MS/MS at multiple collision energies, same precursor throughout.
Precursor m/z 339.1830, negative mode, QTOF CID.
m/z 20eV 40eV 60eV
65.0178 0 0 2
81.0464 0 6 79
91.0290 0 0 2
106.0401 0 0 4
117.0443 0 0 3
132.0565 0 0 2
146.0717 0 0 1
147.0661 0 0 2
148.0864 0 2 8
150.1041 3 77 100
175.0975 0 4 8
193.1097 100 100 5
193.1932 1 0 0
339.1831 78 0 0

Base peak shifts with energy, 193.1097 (C9H13N4O-) first, then 150.1041 (C8H12N3-) at the top of the ramp.
Adduct:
[M-H]-
What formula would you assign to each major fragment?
193.1097 C9H13N4O-, 150.1041 C8H12N3-, 81.0464 C4H5N2-
What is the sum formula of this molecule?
C19H24N4O2
Candidate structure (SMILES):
Cc1ccc(CCC(=O)N2CCCC(c3cc(C(N)=O)[nH]n3)C2)cc1
Identify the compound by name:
3-{1-[3-(4-methylphenyl)propanoyl]piperidin-3-yl}-1H-pyrazole-5-carboxamide
